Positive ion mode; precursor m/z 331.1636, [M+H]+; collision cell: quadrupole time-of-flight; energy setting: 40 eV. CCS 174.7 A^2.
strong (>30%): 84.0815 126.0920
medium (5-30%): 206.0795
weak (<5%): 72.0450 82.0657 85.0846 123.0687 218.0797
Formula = C16H21F3N2O2
Smiles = CC(=O)N1CCC(Nc2cccc(OCC(F)(F)F)c2C)CC1
